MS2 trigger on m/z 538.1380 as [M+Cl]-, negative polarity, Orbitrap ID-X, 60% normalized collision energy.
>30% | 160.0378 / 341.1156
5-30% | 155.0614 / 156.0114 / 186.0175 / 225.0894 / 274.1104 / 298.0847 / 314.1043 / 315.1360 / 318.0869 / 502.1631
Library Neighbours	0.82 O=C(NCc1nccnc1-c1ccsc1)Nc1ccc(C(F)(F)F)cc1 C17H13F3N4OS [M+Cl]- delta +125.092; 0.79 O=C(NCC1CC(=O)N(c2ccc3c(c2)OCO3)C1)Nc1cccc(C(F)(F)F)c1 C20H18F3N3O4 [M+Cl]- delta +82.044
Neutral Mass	503.1681
Formula	C26H20F3N7O
Precursor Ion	C26H20ClF3N7O-
Fragments	502.1631 C26H19F3N7O-; 341.1156 C19H13N6O-; 315.1360 C18H15N6-; 314.1043 C18H12N5O-; 225.0894 C11H9N6-
Neutral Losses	ClH (hydrogen chloride) to 502.1631
Class	Benzene and substituted derivatives / Anilides
Smiles	c1ncccc1-c1nc(Nc2cc(C(=O)Nc3cccc(C(F)(F)F)c3)ccc2C)c2cnn(C)c2n1
Name	NVP-BHG712
